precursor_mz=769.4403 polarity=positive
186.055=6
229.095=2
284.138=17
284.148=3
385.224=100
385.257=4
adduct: [2M+H]+
formula: C21H28N4O3
precursor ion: C42H57N8O6+
smiles: CCC(C)NC(=O)CN1CCN(C(=O)c2c(O)nc3ccccc3c2C)CC1
instrument: Bruker timsTOF Pro 2
collision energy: 20/40/60 eV combined
ccs: 283.9
